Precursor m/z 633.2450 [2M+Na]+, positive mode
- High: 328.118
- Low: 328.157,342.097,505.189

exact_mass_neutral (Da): 305.1288
Top-ranked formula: C14H16FN5O2
Formula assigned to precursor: C28H32F2N10NaO4+
Exercise: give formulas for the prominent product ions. 328.118 C14H16FN5NaO2+
Instrument: Bruker timsTOF Pro 2
Collision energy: 40 eV
